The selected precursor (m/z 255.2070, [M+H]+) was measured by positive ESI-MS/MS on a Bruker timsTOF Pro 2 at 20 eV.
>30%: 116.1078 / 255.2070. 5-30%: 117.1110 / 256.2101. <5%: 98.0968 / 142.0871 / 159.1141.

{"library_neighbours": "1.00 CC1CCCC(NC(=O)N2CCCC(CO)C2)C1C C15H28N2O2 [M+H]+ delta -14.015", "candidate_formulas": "C14H26N2O2 (+1.2 ppm), C7H23FN8O (+7.2 ppm)", "formula": "C14H26N2O2", "smiles": "O=C(NC1CCCCCC1)N1CCCC(CO)C1", "name": "N-cycloheptyl-3-(hydroxymethyl)piperidine-1-carboxamide"}
